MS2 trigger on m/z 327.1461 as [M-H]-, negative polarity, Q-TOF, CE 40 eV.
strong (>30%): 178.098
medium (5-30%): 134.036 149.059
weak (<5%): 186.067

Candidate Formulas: C17H20N4O3 (-0.5 ppm), C12H23F3N4OS (-3.3 ppm), C15H27F3S2 (+8.4 ppm); 43 CHNOPSFCl formulas within 10 ppm
Formula: C17H20N4O3
Groups: amide; benzene ring; pyrazole
Smiles: CCC(CC)c1cc(NC(=O)c2cccc3c2oc(=O)n3C)[nH]n1
